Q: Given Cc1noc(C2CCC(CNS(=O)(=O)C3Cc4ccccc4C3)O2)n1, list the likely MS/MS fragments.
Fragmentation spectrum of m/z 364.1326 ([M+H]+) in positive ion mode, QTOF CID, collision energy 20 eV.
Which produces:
115.0544:2; 117.0703:89; 167.0819:7; 184.1090:66; 300.1714:4;
364.1335:100
Ion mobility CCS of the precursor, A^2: 177.6
